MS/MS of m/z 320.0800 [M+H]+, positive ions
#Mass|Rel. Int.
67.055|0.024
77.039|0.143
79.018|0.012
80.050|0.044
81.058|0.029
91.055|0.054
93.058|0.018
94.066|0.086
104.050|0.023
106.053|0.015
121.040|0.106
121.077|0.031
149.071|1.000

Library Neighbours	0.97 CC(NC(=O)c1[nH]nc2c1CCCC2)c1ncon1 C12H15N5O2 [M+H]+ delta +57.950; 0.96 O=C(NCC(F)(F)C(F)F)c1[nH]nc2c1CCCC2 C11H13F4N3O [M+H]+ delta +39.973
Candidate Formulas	C15H14ClN3O3 (+1.1 ppm), C13H19ClNO4P (-4.1 ppm), C10H11F6N3O2 (-8.8 ppm); 67 CHNOPSFCl formulas within 10 ppm
Formula	C15H14ClN3O3
Precursor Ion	C15H15ClN3O3+
Fragments	149.071 C8H9N2O+; 121.077 C7H9N2+; 121.040 C6H5N2O+; 94.066 C6H8N+; 77.039 C6H5+
Name	3-chloro-5-(4,5,6,7-tetrahydro-1H-indazole-3-amido)benzoic acid
Smiles	O=C(O)c1cc(Cl)cc(NC(=O)c2n[nH]c3c2CCCC3)c1
Instrument	Bruker timsTOF Pro 2
Collision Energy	60 eV
Ccs	178.8
